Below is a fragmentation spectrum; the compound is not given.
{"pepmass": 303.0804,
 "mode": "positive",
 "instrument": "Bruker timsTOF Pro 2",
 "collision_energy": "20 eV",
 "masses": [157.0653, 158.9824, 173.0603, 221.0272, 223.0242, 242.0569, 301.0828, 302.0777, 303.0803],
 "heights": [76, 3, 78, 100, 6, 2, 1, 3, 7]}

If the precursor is [M+H]+, then M = 303.0804 - 1.0073 = 302.0731 Da.
Note: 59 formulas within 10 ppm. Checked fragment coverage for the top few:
C12H15FN2O4S -1.8 ppm, 98%
C15H14N2O3S +2.0 ppm, 97%
C10H15ClN6OS +4.9 ppm, 98%
Candidates C15H14N2O3S and C12H15FN2O4S share identical fragment coverage; final call C15H14N2O3S (+2.0 ppm, RDBE 10).
Breaking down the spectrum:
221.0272 C11H9O3S+, loss of C4H6N2
157.0653 C11H9O+, loss of C4H6N2O2S
Structural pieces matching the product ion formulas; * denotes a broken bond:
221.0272 *S(=O)(=O)c1ccc(OC)c2ccccc12
157.0653 *c1ccc(OC)c2ccccc12
Answer: 1-[(4-methoxynaphthalen-1-yl)sulfonyl]-2-methyl-1H-imidazole; C15H14N2O3S; COc1ccc(S(=O)(=O)n2ccnc2C)c2ccccc12
